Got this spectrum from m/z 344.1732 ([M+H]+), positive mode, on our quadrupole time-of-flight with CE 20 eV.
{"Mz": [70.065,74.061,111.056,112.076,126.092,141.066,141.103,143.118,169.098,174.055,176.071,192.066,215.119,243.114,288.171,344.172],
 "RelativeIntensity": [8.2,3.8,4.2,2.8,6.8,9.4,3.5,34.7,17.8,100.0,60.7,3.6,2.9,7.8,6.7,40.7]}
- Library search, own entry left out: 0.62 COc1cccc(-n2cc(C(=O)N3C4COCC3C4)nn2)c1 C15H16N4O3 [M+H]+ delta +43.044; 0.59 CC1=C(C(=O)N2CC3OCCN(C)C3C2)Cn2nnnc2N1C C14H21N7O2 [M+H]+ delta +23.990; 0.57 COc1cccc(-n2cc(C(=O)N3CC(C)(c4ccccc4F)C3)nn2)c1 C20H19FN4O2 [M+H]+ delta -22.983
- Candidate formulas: C11H27Cl2N7O (+1.5 ppm), C12H27FN3O5P (-3.8 ppm), C17H21N5O3 (+4.3 ppm), C17H29NO2S2 (+5.7 ppm); 41 CHNOPSFCl formulas within 10 ppm
- Suggest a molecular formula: C17H21N5O3
- Which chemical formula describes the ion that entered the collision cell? C17H22N5O3+
- Annotated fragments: 169.098 C8H13N2O2+, 143.118 C7H15N2O+, 141.066 C6H9N2O2+, 126.092 C7H12NO+, 70.065 C4H8N+
- Which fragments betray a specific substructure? 70.065 = pyrrolinium (proline/pyrrolidine immonium)
- Give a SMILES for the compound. C1COC2(CCN(C(=O)c3cn(-c4ccc(OC)cc4)nn3)C2)CN1
